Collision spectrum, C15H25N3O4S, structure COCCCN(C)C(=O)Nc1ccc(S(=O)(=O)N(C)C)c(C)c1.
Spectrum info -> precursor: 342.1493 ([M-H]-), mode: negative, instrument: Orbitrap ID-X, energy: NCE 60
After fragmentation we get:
41.9981 17
91.0423 16
105.0579 72
106.0657 49
118.0292 6
121.0528 51
132.0449 100
148.0397 8
162.0792 5
169.0197 95
213.0696 20
234.1369 5
